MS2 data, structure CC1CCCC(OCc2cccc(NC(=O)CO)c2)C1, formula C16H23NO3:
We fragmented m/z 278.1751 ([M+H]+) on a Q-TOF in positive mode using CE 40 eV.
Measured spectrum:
```text
91.0565, 28
93.0583, 66
108.0804, 100
116.0506, 26
118.0659, 60
146.0602, 21
164.0696, 43
```
Collision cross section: 178.6
